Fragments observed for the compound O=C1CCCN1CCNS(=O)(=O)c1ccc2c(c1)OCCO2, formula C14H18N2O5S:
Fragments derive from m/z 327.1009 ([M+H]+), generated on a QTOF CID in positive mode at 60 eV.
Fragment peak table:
m/z (Th): 77.0393 79.0183 84.0812 107.0134 111.0923 112.0765 135.0447 151.0400 156.9963 167.9887 183.0116
RA: 0.05 0.07 0.05 1.00 0.37 0.17 0.29 0.04 0.04 0.04 0.04
label: [C6H5+] [C5H3O+] [C5H10N+] [C6H3O2+] [C6H11N2+] [C6H10NO+] [C8H7O2+] - [C6H5O3S+] - [C8H7O3S+]
Collision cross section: 172.2
